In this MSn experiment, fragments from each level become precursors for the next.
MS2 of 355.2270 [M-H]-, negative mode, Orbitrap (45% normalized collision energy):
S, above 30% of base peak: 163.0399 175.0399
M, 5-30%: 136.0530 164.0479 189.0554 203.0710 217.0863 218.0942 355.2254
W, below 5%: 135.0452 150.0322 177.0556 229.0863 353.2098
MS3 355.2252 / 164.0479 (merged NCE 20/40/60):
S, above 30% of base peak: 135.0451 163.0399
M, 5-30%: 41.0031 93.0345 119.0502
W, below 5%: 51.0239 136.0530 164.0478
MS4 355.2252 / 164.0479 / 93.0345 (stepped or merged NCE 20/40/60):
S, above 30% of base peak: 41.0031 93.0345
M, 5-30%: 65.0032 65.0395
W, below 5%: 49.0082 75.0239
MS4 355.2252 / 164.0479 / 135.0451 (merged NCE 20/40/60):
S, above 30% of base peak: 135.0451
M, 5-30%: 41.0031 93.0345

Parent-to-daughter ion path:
C23H31O3-, minus C14H23 gives C9H8O3-, minus C3H3O2 gives C6H5O-
C23H31O3-, minus C14H23 gives C9H8O3-, minus CHO gives C8H7O2-
Formula	C23H32O3
Class	Prenol lipids / Sesquiterpenoids
Smiles	CC(C)=CCCC(C)=CCCC(C)=CCc1c(O)cc(C)c(C=O)c1O
Name	Ilicicolin B
Reported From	Neonectria coccinea, Nectria selenosporii, Albatrellus ovinus
